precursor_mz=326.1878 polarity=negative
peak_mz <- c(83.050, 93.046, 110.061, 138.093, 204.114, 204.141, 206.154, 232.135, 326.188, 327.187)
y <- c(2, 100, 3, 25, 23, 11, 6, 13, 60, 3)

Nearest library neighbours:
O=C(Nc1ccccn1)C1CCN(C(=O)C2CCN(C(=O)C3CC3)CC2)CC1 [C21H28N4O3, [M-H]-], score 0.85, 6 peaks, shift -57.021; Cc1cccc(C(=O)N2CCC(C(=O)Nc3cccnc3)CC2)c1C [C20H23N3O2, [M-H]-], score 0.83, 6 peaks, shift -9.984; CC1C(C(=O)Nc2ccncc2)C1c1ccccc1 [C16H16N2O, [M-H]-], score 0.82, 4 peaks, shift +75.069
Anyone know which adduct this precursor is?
[M-H]-
Which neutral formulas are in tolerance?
C11H27ClFN7O (+0.3 ppm), C10H27FN7O2P (+0.9 ppm), C19H25N3O2 (+1.2 ppm), C16H29ClF3N (+3.1 ppm); 27 CHNOPSFCl formulas within 10 ppm
Formula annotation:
C19H25N3O2
Note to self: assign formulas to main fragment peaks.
232.135 C14H18NO2-; 206.154 C13H20NO-; 204.141 C13H18NO-; 204.114 C11H14N3O-; 138.093 C8H12NO-; 93.046 C5H5N2-
Q: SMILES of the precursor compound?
O=C(Nc1ccncc1)C1CCN(C(=O)C2C3CCCCC32)CC1
Instrument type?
Bruker timsTOF Pro 2
Which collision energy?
40 eV
CCS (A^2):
202.1
